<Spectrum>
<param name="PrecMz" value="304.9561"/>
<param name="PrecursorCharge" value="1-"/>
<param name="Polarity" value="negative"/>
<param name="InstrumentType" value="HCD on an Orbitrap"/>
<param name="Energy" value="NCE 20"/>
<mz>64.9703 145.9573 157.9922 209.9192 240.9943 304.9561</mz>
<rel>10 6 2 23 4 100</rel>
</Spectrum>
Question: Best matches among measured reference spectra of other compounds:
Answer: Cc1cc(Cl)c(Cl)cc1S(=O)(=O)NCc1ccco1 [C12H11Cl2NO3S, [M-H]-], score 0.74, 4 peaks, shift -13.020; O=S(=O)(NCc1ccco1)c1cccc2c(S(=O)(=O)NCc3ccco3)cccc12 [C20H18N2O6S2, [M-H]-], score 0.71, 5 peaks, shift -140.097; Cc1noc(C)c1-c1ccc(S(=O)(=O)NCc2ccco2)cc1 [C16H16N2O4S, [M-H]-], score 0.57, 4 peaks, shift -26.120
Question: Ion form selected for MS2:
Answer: [M-H]-
Question: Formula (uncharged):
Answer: C10H8Cl2N2O3S
Question: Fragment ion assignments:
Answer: 209.9192 C5H2Cl2NO2S-; 145.9573 C5H2Cl2N-; 64.9703 HO2S-
Question: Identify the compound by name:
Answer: 5,6-dichloro-N-(furan-2-ylmethyl)pyridine-3-sulfonamide
Question: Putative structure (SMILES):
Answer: O=S(=O)(NCc1ccco1)c1cnc(Cl)c(Cl)c1
